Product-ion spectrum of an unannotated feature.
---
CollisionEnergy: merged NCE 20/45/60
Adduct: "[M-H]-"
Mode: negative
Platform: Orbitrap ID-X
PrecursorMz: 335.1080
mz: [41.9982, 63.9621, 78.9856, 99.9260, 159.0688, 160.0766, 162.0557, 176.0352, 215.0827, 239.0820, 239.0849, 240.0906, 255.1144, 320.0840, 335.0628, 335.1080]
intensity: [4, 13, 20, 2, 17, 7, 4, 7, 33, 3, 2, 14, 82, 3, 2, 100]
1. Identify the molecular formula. C16H20N2O4S
2. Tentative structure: c12ccc(C(=O)N3CCC(S(C)(=O)=O)C3)cc1C(C)(C)C(=O)N2
